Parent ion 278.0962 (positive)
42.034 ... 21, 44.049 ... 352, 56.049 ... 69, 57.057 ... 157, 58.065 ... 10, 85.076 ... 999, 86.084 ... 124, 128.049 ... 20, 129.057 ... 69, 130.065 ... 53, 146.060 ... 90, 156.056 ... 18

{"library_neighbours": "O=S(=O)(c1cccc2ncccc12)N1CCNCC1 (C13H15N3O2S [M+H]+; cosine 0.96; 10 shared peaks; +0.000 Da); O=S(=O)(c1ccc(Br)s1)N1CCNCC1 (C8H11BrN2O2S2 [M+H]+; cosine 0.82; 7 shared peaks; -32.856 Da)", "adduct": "[M+H]+", "formula": "C13H15N3O2S", "fragments": "86.084 C4H10N2+, 85.076 C4H9N2+, 57.057 C3H7N+, 56.049 C3H6N+, 44.049 C2H6N+", "class": "Organoheterocyclic compounds / Isoquinolines and derivatives", "smiles": "O=S(=O)(c1cccc2cnccc12)N1CCNCC1", "name": "C-1", "instrument": "Orbitrap ID-X", "collision_energy": "60% (normalized)"}
